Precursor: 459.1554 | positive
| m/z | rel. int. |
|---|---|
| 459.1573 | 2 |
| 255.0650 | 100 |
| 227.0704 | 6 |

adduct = [M+H]+
formula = C26H22N2O6
precursor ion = C26H23N2O6+
class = Coumarins and derivatives / Furanocoumarins
smiles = Cc1coc2cc3oc(=O)c(CC(=O)NC(Cc4c[nH]c5ccccc45)C(=O)O)c(C)c3cc12
name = EiM07-29544
instrument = Orbitrap ID-X
collision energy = NCE 15%
